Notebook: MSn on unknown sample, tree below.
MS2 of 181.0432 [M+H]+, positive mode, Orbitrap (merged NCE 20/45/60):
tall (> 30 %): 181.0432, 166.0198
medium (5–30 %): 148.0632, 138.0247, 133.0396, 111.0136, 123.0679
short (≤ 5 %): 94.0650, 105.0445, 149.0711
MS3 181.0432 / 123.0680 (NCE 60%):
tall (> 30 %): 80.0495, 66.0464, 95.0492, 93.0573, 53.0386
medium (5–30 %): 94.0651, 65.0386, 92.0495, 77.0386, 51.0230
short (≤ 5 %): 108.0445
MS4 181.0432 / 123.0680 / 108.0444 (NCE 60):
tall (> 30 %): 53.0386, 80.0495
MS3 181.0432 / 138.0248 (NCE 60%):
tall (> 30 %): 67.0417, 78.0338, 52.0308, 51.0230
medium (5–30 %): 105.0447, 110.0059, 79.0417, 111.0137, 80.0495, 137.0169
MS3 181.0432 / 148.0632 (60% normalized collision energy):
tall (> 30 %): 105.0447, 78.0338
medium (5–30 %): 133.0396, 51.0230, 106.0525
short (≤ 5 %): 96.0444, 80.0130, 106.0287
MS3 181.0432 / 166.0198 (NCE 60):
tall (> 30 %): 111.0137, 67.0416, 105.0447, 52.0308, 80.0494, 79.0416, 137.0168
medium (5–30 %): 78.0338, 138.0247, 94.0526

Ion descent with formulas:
C8H9N2OS+, minus C2H3O gives C6H6N2S+
C8H9N2OS+, minus HS gives C8H8N2O+
C8H9N2OS+, minus CH3 gives C7H6N2OS+
Formula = C8H8N2OS
Class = Benzimidazoles
Smiles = COc1ccc2[nH]c(=S)[nH]c2c1
